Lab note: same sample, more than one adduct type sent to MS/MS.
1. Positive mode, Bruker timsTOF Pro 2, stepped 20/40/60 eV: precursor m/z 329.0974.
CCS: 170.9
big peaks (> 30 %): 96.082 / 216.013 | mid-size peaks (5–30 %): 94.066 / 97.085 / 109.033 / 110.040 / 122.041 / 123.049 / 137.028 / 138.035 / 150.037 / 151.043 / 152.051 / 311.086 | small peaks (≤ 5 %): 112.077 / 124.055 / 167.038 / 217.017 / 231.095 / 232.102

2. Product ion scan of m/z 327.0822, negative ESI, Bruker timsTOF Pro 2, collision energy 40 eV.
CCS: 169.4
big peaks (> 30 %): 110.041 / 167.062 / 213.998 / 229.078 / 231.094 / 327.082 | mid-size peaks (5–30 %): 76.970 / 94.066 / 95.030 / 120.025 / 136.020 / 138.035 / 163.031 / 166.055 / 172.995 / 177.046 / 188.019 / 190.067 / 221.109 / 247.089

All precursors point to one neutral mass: 328.0901 from 329.0974 as [M+H]+, 328.0895 from 327.0822 as [M-H]-.
Question: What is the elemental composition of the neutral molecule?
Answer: C14H17FN2O4S
Question: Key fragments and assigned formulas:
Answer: from the [M+H]+ precursor, 311.086 C14H16FN2O3S+; 216.013 C8H7FNO3S+; 138.035 C7H5FNO+; 122.041 C7H5FN+; 96.082 C6H10N+
Question: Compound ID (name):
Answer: N-(4-fluoro-2-{7-hydroxy-5-azaspiro[2.4]heptane-5-carbonyl}phenyl)methanesulfonamide
Question: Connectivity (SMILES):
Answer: CS(=O)(=O)Nc1ccc(F)cc1C(=O)N1CC(O)C2(CC2)C1
